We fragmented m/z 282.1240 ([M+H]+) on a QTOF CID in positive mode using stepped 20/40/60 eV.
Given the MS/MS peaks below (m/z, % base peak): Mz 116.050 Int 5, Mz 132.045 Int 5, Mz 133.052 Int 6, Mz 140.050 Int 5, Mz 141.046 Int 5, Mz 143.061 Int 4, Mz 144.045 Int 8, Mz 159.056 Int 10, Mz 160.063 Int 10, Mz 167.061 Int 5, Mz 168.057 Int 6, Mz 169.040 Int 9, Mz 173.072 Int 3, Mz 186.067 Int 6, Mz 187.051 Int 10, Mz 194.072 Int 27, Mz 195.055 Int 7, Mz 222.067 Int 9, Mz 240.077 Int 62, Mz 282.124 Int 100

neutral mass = 281.1164
formula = C16H15N3O2
groups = amide, nitrile, benzene ring, pyridine
smiles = CC1CC(C#N)(C(=O)Nc2ccc3cc[nH]c(=O)c3c2)C1
